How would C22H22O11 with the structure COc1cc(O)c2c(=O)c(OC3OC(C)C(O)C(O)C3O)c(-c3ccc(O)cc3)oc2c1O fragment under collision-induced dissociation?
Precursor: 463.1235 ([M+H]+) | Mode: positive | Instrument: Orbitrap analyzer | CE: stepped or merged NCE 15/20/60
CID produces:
M/Z:
57.033 71.049 85.028 129.054 285.040 301.035 302.043 317.066
Rel. Int.:
4 16 14 9 2 2 37 100
